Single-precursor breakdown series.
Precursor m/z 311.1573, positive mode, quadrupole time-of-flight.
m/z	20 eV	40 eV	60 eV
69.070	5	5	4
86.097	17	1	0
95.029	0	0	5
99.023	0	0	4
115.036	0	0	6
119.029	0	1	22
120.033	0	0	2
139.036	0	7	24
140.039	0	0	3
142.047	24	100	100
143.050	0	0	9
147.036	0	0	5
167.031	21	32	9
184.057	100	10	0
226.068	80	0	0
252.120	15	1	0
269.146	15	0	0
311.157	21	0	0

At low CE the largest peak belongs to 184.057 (C9H8F2NO+); by high CE, 142.047 (C7H6F2N+) is largest.
ADDUCT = [M+H]+
FORMULA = C16H20F2N2O2
NAME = N-cyclopentyl-3-(2,6-difluorophenyl)-3-acetamidopropanamide
SMILES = c1ccc(F)c(C(CC(=O)NC2CCCC2)NC(C)=O)c1F
